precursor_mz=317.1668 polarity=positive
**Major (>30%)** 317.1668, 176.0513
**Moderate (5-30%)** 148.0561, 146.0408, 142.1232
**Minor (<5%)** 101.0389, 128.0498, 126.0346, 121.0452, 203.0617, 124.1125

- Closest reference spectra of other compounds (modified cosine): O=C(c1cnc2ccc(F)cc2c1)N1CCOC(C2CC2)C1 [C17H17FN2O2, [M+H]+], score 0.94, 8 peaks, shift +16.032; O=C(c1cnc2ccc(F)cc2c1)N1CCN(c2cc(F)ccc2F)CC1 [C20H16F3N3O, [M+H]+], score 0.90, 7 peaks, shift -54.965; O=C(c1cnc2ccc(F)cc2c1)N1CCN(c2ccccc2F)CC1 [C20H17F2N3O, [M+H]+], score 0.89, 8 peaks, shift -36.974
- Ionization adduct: [M+H]+
- What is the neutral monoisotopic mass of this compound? 316.1587
- So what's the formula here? C18H21FN2O2
- Major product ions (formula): 176.0513 C10H7FNO+, 148.0561 C9H7FN+, 146.0408 C9H5FN+
- Candidate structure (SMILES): CC1(C)CN(C(=O)c2cnc3ccc(F)cc3c2)CC(C)(C)O1
- Instrument: Bruker timsTOF Pro 2
- Energy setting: stepped 20/40/60 eV
- CCS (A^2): 180.5
